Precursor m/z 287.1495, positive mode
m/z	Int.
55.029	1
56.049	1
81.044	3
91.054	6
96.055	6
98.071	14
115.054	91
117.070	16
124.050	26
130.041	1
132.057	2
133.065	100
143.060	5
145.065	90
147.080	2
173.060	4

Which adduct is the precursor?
[M+H]+
Predicted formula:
C15H18N4O2
Suggested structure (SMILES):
COc1cccc2c1CCC2(N)C(=O)Nc1ccn(C)n1
Instrument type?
Orbitrap ID-X
Which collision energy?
NCE 60
